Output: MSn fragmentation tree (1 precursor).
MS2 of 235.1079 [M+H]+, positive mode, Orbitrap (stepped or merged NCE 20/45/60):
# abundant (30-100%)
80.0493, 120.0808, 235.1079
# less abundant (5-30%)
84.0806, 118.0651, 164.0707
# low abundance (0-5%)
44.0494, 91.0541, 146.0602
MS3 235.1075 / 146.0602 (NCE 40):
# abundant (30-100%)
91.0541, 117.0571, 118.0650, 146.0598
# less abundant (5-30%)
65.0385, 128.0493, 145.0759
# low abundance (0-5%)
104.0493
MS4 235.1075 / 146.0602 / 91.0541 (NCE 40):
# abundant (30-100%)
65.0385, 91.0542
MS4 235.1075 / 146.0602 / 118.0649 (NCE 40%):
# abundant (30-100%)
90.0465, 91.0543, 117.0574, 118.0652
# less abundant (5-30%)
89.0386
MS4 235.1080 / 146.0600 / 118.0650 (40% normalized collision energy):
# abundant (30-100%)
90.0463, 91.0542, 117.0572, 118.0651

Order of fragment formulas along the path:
C12H15N2O3+, minus C3H7NO2 gives C9H8NO+, minus C2HNO gives C7H7+
C12H15N2O3+, minus C3H7NO2 gives C9H8NO+, minus CO gives C8H8N+
C12H15N2O3+, minus C3H7NO2 gives C9H8NO+, minus CO gives C8H8N+
Question: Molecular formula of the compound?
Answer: C12H14N2O3
Question: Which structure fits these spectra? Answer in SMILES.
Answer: CCN1C(=O)CC(C(=O)O)C1c1cccnc1
